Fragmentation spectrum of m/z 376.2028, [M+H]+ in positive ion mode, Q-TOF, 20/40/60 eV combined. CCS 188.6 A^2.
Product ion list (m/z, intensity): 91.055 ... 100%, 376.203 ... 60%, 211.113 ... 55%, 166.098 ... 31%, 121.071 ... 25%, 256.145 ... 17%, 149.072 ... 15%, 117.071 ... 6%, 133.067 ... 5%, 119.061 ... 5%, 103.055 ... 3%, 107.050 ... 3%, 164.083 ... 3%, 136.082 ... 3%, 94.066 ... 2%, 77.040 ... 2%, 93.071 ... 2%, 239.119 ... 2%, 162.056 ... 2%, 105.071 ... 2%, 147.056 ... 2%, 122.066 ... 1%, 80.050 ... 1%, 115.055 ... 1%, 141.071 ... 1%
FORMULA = C23H25N3O2
SMILES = CC(NC(=O)C1CC1c1cnn(C)c1)c1cccc(OCc2ccccc2)c1
